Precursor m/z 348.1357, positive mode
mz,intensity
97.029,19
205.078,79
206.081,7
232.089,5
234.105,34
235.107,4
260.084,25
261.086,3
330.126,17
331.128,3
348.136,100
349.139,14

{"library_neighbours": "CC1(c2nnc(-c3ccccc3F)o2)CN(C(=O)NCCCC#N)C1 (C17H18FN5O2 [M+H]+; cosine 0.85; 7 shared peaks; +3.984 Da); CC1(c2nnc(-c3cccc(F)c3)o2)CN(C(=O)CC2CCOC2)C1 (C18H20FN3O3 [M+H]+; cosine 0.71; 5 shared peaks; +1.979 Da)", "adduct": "[M+H]+", "formula": "C17H18FN3O4", "neutral_losses": "H2O (water) to 330.126", "smiles": "OC1(C(=O)N2CC(C)(c3nnc(-c4cccc(F)c4)o3)C2)CCOC1", "instrument": "Bruker timsTOF Pro 2", "collision_energy": "20 eV", "ccs": "184.5"}
